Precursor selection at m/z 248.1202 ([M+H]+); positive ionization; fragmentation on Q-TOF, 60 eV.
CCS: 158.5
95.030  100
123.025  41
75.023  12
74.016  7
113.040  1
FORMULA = C13H14FN3O
PRECURSOR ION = C13H15FN3O+
SMILES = C(CNC(=O)c1cccc(F)c1)Cn1ccnc1
